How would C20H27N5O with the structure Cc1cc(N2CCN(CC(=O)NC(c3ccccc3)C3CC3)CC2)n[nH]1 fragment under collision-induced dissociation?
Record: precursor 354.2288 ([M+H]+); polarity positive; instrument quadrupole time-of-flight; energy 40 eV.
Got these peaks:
<pre>
131.0865:1.00 <C10H11+>
91.0552:0.44 <C7H7+>
179.1298:0.17 <C9H15N4+>
164.1065:0.17 <C10H14NO+>
129.0705:0.12 <C10H9+>
116.0627:0.11 <C9H8+>
136.0875:0.05 <C7H10N3+>
115.0549:0.04 <C9H7+>
124.0879:0.03 <C6H10N3+>
</pre>
